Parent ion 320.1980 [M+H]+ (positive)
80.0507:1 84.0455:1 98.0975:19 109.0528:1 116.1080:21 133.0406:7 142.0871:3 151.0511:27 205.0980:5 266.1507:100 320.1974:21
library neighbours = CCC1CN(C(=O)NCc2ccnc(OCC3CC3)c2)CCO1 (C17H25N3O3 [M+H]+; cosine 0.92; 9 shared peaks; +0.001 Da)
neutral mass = 319.1896
formula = C17H25N3O3
fragments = 266.1507 C13H20N3O3+, 205.0980 C11H13N2O2+, 151.0511 C7H7N2O2+, 142.0871 C7H12NO2+, 133.0406 C7H5N2O+, 116.1080 C6H14NO+, 98.0975 C6H12N+
smiles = O1C(C)CN(C(=O)NCc2ccnc(OCC3CC3)c2)CC1C
name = (2R,6S)-N-{[2-(cyclopropylmethoxy)pyridin-4-yl]methyl}-2,6-dimethylmorpholine-4-carboxamide
instrument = Bruker timsTOF Pro 2
collision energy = stepped 20/40/60 eV
ccs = 184.8
